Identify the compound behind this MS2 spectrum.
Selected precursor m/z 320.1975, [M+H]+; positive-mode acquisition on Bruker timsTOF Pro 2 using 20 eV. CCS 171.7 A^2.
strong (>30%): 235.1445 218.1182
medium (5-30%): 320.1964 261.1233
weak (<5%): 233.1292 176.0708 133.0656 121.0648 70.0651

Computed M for [M+H]+: 320.1975 - 1.0073 = 319.1902
Of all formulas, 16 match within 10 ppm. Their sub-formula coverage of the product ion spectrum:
C10H25N9OS -0.2 ppm, 99%
C17H25N3O3 +2.0 ppm, 100%
C12H26ClN7O +4.7 ppm, 98%
C11H26N7O2P +5.2 ppm, 98%
C10H22FN9O2 +6.8 ppm, 98%
Best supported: C17H25N3O3, mass error +2.0 ppm, RDBE 7.
Product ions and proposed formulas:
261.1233 C14H17N2O3+, loss of C3H9N
235.1445 C13H19N2O2+, loss of C4H7NO
218.1182 C13H16NO2+, loss of C4H10N2O
Give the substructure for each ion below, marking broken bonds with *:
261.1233 *C(=O)NCCc1ccc(OCC(=O)NC2CC2)cc1
235.1445 *COc1ccc(CCNC(=O)NC(C)C)cc1
218.1182 *CCc1ccc(OCC(=O)NC2CC2)cc1
Verdict: CC(C)NC(=O)NCCc1ccc(OCC(=O)NC2CC2)cc1 (formula C17H25N3O3).
